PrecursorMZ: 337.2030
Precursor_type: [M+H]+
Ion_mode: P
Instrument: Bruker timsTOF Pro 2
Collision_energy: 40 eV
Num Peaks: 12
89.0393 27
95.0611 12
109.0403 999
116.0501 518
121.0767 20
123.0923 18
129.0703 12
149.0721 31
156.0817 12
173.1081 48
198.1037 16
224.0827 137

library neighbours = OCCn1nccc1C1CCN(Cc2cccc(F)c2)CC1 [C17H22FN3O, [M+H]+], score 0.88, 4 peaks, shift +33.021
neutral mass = 336.1950
formula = C20H24N4O
smiles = C=CCN(Cc1cccc(C#N)c1)C(=O)c1cc(C)n(C(C)(C)C)n1
